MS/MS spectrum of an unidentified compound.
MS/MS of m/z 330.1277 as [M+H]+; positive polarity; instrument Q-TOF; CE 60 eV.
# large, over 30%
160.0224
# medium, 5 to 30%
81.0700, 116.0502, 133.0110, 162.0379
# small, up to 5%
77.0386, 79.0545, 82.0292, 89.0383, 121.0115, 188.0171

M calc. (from [M+H]+): 330.1277 - 1.0073 = 329.1204 Da
Formula: C17H19N3O2S, +1.9 ppm, RDBE 10 (one of 54 candidates at 10 ppm).
Main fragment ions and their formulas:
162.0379 C9H8NS+, loss of C8H12N2O2
160.0224 C9H6NS+, loss of C8H14N2O2
116.0502 C8H6N+, loss of C9H14N2O2S
81.0700 C6H9+, loss of C11H11N3O2S
79.0545 C6H7+, loss of C11H13N3O2S
It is 6-methyl-1-(2-phenyl-1,3-thiazole-5-carbonyl)piperidine-3-carboxamide, C17H19N3O2S; SMILES string CC1CCC(C(N)=O)CN1C(=O)c1cnc(-c2ccccc2)s1.
